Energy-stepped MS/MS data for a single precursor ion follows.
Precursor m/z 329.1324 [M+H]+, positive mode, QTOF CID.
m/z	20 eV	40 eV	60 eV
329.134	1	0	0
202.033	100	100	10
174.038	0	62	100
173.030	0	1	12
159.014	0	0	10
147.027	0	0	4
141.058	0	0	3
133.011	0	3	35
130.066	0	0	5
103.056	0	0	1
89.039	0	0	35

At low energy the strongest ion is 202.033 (C11H8NOS+), but at high energy 174.038 (C10H8NS+) outgrows it.
{"fragments": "202.033 C11H8NOS+, 174.038 C10H8NS+, 173.030 C10H7NS+, 159.014 C9H5NS+, 89.039 C7H5+", "formula": "C18H20N2O2S", "smiles": "Cc1nc(-c2ccc(C(=O)NC3CC3C3CCCO3)cc2)cs1", "name": "rac-4-(2-methyl-1,3-thiazol-4-yl)-N-[(1R,2R)-2-(oxolan-2-yl)cyclopropyl]benzamide"}
